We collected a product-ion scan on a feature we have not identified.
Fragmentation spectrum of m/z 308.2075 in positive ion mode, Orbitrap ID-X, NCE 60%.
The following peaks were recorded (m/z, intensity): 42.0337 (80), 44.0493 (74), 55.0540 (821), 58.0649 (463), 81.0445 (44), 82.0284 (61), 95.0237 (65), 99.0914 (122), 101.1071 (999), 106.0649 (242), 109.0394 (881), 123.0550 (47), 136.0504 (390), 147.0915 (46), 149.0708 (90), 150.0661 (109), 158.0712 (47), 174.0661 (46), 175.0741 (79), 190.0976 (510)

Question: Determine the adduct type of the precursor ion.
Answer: [M+H]+
Question: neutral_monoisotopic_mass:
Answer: 307.2008
Question: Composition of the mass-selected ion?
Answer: C15H26N5O2+
Question: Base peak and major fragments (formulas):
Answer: 190.0976 C10H12N3O+, 136.0504 C6H6N3O+, 109.0394 C5H5N2O+, 106.0649 C7H8N+, 101.1071 C5H13N2+, 99.0914 C5H11N2+, 58.0649 C3H8N+, 55.0540 C4H7+
Question: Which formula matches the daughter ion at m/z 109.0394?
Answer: C5H5N2O+
Question: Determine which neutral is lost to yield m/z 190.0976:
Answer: C5H14N2O
Question: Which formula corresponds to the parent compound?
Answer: C15H25N5O2
Question: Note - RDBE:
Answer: 6
Question: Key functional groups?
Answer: amide, methoxy, tertiary amine, piperazine, pyrimidine
Question: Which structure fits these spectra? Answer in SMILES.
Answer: COc1nccc(C(=O)NCC(C)(C)N2CCN(C)CC2)n1
